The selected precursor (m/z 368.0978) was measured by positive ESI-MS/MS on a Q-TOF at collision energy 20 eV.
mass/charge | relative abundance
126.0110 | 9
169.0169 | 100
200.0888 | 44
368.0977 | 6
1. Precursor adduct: [M+H]+
2. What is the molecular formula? C17H16ClF2N3O2
3. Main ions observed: 200.0888 C10H12F2NO+
4. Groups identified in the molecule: urea, benzene ring, pyridine, morpholine, aryl fluoride, aryl chloride
5. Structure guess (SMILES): O=C(NCc1ccc(Cl)cn1)N1CCOC(c2ccc(F)cc2F)C1
6. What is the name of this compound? N-[(5-chloropyridin-2-yl)methyl]-2-(2,4-difluorophenyl)morpholine-4-carboxamide
